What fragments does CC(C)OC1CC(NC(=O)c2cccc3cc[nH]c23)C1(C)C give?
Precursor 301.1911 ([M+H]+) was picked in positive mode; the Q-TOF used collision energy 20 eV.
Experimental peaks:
Large (over 30%) | 144.0450 / 81.0700
Medium (5 to 30%) | 301.1915 / 99.0808 / 241.1336
Small (up to 5%) | 161.0717 / 224.1072 / 259.1445 / 198.1285 / 79.0544
